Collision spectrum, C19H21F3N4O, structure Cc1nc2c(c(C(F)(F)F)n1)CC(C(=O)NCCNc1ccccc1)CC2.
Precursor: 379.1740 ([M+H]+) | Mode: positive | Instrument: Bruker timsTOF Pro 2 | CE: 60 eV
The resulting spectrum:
{118.0659; I=7 | 120.0812; I=6 | 127.0361; I=9 | 134.0408; I=8 | 145.0767; I=10 | 146.0837; I=6 | 154.0471; I=20 | 174.0534; I=23 | 175.0640; I=7 | 186.0670; I=6 | 195.0740; I=51 | 200.0567; I=16 | 213.0646; I=11 | 215.0797; I=100 | 222.0846; I=6 | 225.0841; I=5}
CCS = 184.8
